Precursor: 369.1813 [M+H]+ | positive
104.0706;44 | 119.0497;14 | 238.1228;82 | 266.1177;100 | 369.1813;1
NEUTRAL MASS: 368.1736
FORMULA: C21H24N2O4
PRECURSOR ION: C21H25N2O4+
SMILES: COC(=O)CCNC(=O)C(Cc1ccccc1)NC(=O)c1ccc(C)cc1
INSTRUMENT: Orbitrap ID-X
COLLISION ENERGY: NCE 15%
